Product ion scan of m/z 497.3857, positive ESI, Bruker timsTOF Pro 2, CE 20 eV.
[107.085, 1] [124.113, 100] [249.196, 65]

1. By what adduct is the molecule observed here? [2M+H]+
2. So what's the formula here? C15H24N2O
3. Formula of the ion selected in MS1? C30H49N4O2+
4. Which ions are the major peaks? 249.196 C15H25N2O+, 124.113 C8H14N+
5. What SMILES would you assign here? CCC1(NC(=O)NC2C3C4CCC(C4)C23)CCC1
6. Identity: 1-(1-ethylcyclobutyl)-3-{tricyclo[3.2.1.0,2,4]octan-3-yl}urea
